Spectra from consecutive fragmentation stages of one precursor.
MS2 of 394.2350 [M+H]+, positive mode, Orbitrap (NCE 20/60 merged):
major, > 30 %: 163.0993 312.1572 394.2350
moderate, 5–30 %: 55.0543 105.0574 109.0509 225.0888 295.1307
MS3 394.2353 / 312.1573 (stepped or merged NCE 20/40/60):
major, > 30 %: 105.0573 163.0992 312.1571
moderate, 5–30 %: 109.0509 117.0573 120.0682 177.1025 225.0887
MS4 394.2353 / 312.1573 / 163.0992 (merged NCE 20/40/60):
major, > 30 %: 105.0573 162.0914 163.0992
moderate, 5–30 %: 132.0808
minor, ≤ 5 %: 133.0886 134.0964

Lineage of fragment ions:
C21H28N7O+, minus C6H10 gives C15H18N7O+, minus C5H5N6 gives C10H13NO+
- MolecularFormula: C21H27N7O
- Class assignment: Oxazinanes / Morpholines
- Elucidated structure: c1nc2nc(Nc3ccc(N4CCOCC4)cc3)nc(NC3CCCCC3)c2[nH]1
- Compound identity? Reversine
